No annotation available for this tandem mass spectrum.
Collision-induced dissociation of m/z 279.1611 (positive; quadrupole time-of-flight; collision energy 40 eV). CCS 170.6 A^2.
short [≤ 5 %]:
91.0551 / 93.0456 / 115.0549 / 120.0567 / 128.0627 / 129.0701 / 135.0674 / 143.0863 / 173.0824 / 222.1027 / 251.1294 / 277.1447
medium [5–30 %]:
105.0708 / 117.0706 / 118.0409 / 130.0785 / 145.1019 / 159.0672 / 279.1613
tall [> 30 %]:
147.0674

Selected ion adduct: [M+H]+
Deduce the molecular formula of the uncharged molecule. C17H18N4
Canonical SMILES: Cc1cccc(C2CCN(c3ncnc4[nH]ccc34)C2)c1
What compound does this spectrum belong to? 3-(3-methylphenyl)-1-{7H-pyrrolo[2,3-d]pyrimidin-4-yl}pyrrolidine
